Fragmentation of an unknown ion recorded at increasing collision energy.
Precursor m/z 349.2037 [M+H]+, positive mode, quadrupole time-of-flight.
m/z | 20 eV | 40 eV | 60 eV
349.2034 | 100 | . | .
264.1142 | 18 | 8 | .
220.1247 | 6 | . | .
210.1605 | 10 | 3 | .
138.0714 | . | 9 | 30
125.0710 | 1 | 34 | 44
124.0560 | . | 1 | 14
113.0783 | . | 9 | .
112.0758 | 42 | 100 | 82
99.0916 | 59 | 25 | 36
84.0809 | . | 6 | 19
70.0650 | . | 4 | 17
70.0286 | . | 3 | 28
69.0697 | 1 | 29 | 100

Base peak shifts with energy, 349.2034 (C18H26FN4O2+) first, then 69.0697 (C5H9+) at the top of the ramp.
- Annotate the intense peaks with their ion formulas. 264.1142 C13H15FN3O2+; 210.1605 C11H20N3O+; 125.0710 C6H9N2O+; 124.0560 C7H7FN+; 112.0758 C6H10NO+; 99.0916 C5H11N2+; 84.0809 C5H10N+; 70.0650 C4H8N+
- Formula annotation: C18H25FN4O2
- SMILES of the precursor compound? O=C(CN1CCN(C(=O)N2CCCCC2)CC1)Nc1ccc(F)cc1
